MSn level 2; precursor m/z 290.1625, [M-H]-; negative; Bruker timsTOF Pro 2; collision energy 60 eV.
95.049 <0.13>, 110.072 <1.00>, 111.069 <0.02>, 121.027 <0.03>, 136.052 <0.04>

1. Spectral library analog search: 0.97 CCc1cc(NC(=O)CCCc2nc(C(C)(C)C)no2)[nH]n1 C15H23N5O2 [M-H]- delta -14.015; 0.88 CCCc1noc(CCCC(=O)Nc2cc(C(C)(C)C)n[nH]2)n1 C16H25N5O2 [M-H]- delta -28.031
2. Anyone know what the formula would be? C14H21N5O2
3. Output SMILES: CCCc1noc(CCCC(=O)Nc2cc(CC)n[nH]2)n1
4. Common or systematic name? N-(3-ethyl-1H-pyrazol-5-yl)-4-(3-propyl-1,2,4-oxadiazol-5-yl)butanamide
